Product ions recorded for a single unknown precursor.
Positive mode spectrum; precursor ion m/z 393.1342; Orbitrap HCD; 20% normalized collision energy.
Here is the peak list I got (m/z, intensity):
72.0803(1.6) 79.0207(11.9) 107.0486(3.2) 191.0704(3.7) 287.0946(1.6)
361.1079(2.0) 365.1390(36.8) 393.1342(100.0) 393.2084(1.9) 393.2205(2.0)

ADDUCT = [M+H-H2O]+
NEUTRAL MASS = 410.1366
PRECURSOR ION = C23H21O6+
FORMULA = C23H22O7
RDBE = 13
CLASS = Rotenoids
GROUPS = ketone, alcohol, methoxy, benzene ring
NAME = Sarcolobine
SMILES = COc1cc2c(cc1OC)C1(O)C(=O)c3ccc4c(c3OC1CO2)C1C(O4)C1(C)C
REPORTED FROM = Sarcolobus globosus
